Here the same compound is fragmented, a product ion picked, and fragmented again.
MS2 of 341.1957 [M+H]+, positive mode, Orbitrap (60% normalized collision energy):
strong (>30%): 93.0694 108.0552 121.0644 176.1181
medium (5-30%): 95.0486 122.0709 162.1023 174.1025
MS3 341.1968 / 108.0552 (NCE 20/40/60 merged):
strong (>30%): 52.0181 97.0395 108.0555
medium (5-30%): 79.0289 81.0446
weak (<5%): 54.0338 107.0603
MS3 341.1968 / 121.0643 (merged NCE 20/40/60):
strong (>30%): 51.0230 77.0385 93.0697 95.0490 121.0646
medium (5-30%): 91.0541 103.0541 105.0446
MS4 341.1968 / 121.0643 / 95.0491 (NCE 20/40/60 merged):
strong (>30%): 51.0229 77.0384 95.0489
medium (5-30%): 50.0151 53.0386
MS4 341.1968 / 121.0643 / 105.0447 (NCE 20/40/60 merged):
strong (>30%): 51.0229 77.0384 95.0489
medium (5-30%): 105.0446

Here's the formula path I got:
C19H25N4O2+, minus C14H19NO2 gives C5H6N3+
C19H25N4O2+, minus C11H16N4O gives C8H9O+, minus C2H2 gives C6H7O+
{"formula": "C19H24N4O2", "smiles": "N(CC1CCN(c2cnccn2)CC1)C(=O)C(C)Oc1ccccc1"}
